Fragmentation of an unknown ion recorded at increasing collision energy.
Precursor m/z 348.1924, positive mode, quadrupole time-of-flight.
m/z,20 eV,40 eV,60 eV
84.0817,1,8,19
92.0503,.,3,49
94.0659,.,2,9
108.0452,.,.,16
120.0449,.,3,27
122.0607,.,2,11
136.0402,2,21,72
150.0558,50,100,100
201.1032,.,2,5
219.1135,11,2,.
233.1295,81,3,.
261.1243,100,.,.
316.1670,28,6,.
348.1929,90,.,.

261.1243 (C14H17N2O3+) rules the low-energy spectrum, and 150.0558 (C8H8NO2+) rules the high-energy one.
Question: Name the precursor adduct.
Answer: [M+H]+
Question: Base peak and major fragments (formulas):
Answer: 316.1670 C17H22N3O3+; 261.1243 C14H17N2O3+; 233.1295 C13H17N2O2+; 219.1135 C12H15N2O2+; 150.0558 C8H8NO2+; 136.0402 C7H6NO2+; 122.0607 C7H8NO+; 120.0449 C7H6NO+
Question: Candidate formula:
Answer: C18H25N3O4
Question: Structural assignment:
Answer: O=C(C1CCCCN1C(=O)c1ccc(C)nc1OC)N1CCOCC1
